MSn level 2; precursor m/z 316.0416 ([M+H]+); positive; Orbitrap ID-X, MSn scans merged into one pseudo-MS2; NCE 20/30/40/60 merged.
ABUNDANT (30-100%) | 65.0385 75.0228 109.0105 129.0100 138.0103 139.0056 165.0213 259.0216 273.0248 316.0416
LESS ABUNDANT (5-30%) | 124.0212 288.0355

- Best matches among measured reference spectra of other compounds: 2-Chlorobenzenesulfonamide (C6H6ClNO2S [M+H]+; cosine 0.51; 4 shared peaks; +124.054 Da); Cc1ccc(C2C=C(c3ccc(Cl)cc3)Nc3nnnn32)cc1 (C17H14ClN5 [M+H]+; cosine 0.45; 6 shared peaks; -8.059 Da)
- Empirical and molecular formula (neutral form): C14H10ClN5S
- Predicted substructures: benzene ring, thiophene, aryl chloride
- Give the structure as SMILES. Clc1ccc(C2C=C(c3cccs3)Nc3nnnn32)cc1
